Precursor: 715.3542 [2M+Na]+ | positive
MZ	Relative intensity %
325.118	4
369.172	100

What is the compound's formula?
C18H26N4OS
What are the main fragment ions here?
369.172 C18H26N4NaOS+
Instrument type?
Bruker timsTOF Pro 2
Energy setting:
stepped 20/40/60 eV
CCS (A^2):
259.8
